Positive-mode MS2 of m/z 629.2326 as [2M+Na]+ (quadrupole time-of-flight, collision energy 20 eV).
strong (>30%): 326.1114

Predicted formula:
C15H17N3O4
Note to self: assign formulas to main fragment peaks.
326.1114 C15H17N3NaO4+
